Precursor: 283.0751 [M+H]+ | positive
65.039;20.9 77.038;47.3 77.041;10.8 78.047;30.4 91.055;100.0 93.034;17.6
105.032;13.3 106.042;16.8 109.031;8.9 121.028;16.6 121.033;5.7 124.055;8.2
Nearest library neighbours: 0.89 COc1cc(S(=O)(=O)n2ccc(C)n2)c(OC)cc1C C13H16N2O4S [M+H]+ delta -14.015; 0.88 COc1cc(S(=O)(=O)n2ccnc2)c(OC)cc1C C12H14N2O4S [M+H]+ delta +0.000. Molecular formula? C12H14N2O4S. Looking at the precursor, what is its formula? C12H15N2O4S+. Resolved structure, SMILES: c1ccnn1S(=O)(=O)c1cc(OC)c(C)cc1OC. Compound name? 1-(2,5-dimethoxy-4-methylbenzenesulfonyl)-1H-pyrazole. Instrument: Bruker timsTOF Pro 2. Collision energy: 60 eV. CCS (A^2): 157.8.
